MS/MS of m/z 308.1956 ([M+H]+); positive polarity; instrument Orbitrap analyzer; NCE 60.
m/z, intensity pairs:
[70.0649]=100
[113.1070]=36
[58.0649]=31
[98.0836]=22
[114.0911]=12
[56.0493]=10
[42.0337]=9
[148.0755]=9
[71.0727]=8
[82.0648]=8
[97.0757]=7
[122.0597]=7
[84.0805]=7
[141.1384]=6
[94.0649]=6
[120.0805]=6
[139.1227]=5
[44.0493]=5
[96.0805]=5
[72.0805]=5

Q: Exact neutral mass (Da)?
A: 307.1896
Q: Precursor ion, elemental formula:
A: C16H26N3O3+
Q: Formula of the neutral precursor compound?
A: C16H25N3O3
Q: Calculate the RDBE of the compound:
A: 6
Q: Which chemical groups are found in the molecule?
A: amide; alcohol; tertiary amine; benzene ring; piperazine
Q: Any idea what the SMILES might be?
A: CN1CCN(CC(O)COc2ccc(NC(C)=O)cc2)CC1
